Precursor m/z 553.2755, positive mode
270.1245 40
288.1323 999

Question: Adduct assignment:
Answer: [2M+Na]+
Question: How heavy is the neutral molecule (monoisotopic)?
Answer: 265.1426
Question: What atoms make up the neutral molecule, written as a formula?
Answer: C13H19N3O3
Question: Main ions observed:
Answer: 288.1323 C13H19N3NaO3+
Question: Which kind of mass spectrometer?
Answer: Bruker timsTOF Pro 2
Question: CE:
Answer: 60 eV
Question: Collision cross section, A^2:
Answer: 229.6
